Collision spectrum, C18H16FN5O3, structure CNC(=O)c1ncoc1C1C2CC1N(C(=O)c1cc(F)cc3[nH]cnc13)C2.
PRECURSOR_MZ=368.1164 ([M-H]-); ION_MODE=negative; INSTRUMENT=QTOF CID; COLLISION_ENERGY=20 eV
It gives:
(135.036 : 3)[C7H4FN2-]  (178.043 : 27)[C8H5FN3O-]  (204.058 : 16)[C10H7FN3O-]  (228.057 : 7)  (266.071 : 4)  (268.051 : 7)
(281.085 : 12)[C15H10FN4O-]  (284.085 : 5)  (311.095 : 100)[C16H12FN4O2-]  (323.098 : 6)[C17H12FN4O2-]  (340.123 : 21)[C17H15FN5O2-]  (368.118 : 96)[C18H15FN5O3-]
